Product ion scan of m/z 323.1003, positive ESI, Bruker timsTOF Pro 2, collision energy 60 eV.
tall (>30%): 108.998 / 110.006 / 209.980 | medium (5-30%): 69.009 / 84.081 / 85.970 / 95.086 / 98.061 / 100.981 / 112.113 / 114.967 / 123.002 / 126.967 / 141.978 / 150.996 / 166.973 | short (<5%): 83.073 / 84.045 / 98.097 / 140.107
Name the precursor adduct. [M+H]+. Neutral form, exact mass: 322.0922. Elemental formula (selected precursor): C14H19N4OS2+. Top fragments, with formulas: 209.980 C7H4N3OS2+; 166.973 C6H3N2S2+; 112.113 C7H14N+; 95.086 C7H11+; 84.081 C5H10N+. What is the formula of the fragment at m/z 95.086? C7H11+. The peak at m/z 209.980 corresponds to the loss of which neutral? C7H15N. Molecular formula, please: C14H18N4OS2. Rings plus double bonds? 8. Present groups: urea, thiophene, long alkyl chain. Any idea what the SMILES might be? O=C(Nc1nnc(-c2ccsc2)s1)N1CCCCCCC1.
